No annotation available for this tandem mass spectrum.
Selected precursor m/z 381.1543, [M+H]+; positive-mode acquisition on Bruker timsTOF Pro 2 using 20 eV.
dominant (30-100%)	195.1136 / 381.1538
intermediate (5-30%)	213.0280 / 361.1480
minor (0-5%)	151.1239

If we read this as [M+H]+, the neutral should be 381.1543 - 1.0073 = 380.1470 Da.
Mass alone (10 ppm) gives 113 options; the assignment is C18H19F3N4O2, error +2.7 ppm, RDBE 10.
Peak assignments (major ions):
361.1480 C18H19F2N4O2+, loss of hydrogen fluoride (FH)
213.0280 C9H4F3N2O+, loss of C9H16N2O
195.1136 C10H15N2O2+, loss of C8H5F3N2
Parts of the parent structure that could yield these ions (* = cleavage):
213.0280 *C(=O)c1c(C(F)(F)F)nc2ccccn12
195.1136 *C(=O)N1CCC(CN2CCCC2=O)C1
Everything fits O=C1CCCN1CC1CCN(C(=O)c2c(C(F)(F)F)nc3ccccn23)C1, a C18H19F3N4O2 molecule.
